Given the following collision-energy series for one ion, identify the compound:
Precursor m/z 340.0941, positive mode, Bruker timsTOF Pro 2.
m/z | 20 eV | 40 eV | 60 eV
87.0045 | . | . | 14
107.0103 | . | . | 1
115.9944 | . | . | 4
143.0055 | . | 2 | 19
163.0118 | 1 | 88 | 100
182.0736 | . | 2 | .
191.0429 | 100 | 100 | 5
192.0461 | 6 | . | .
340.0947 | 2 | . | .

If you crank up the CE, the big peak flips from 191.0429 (C7H6F3N2O+) to 163.0118 (C5H2F3N2O+).
Q: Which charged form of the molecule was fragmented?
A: [M+H]+
Q: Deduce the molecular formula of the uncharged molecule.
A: C12H16F3N3O3S
Q: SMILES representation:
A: CCn1cc(C(=O)N(C)C2CCS(=O)(=O)C2)c(C(F)(F)F)n1
Q: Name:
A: N-(1,1-dioxo-1lambda6-thiolan-3-yl)-1-ethyl-N-methyl-3-(trifluoromethyl)-1H-pyrazole-4-carboxamide
